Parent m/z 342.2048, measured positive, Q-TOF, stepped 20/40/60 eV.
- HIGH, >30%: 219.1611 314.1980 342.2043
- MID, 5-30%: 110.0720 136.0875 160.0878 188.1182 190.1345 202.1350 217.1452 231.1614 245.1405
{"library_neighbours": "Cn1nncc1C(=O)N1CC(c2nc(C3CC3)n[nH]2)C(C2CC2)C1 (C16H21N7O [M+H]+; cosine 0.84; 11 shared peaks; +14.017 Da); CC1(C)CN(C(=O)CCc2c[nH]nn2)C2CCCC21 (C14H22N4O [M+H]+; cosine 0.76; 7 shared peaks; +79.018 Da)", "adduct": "[M+H]+", "neutral_mass": "341.1964", "candidate_formulas": "C14H32FN3OS2 (+1.3 ppm), C16H28ClN5O (-2.1 ppm), C17H23N7O (+3.3 ppm), C21H27NO3 (-4.6 ppm); 31 CHNOPSFCl formulas within 10 ppm", "formula": "C17H23N7O", "precursor_ion": "C17H24N7O+", "groups": "amide; pyrrolidine", "smiles": "CCn1nncc1C(=O)N1CC(c2nc(C3CC3)n[nH]2)C(C2CC2)C1"}
